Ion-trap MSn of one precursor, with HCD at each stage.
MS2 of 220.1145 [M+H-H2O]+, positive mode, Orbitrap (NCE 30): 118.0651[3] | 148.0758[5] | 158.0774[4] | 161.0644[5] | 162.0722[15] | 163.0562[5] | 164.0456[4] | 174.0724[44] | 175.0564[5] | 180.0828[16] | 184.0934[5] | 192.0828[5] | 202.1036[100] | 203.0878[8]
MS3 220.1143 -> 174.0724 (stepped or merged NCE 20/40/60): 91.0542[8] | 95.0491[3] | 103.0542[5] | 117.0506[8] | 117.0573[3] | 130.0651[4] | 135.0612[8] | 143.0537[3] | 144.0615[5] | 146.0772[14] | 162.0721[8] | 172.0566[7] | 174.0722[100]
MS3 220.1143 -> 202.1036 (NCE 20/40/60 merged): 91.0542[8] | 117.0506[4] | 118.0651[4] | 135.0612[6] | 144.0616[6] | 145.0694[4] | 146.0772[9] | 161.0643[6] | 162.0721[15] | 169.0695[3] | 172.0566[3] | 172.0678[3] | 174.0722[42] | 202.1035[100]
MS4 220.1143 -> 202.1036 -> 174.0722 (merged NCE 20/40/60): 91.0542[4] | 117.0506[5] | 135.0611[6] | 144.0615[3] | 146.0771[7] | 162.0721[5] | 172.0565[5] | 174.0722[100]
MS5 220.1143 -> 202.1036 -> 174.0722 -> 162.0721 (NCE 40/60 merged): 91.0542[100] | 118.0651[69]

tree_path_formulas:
C11H15BNO3+ -(C2H6O)-> C9H9BNO2+
C11H15BNO3+ -(H2O)-> C11H13BNO2+ -(C2H4)-> C9H9BNO2+ -(C)-> C8H9BNO2+
formula	C11H16BNO4
name	Epetraborole
smiles	NCC1OB(O)c2c(OCCCO)cccc21
